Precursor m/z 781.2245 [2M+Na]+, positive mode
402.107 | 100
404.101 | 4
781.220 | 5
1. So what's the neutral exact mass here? 379.1166
2. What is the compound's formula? C18H19F2N3O2S
3. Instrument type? Bruker timsTOF Pro 2
4. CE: 20 eV
5. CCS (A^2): 244.6
